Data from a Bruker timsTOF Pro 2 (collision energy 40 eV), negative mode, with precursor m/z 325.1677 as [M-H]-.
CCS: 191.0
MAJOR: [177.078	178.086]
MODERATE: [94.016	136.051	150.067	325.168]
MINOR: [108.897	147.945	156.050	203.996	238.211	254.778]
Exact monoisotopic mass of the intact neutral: 326.1743
Looking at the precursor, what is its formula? C18H21N4O2-
Which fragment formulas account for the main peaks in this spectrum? 177.078 C8H9N4O-, 150.067 C7H8N3O-, 136.051 C6H6N3O-
Suggest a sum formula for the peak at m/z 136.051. C6H6N3O-
What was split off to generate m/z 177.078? C10H12O
Chemical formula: C18H22N4O2
What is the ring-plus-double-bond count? 10
Does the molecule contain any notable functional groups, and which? amide, benzene ring, piperazine, pyrazole
Structural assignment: CC(C)(C(=O)N1CCN(C(=O)c2cn[nH]c2)CC1)c1ccccc1
Which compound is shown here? 2-methyl-2-phenyl-1-[4-(1H-pyrazole-4-carbonyl)piperazin-1-yl]propan-1-one
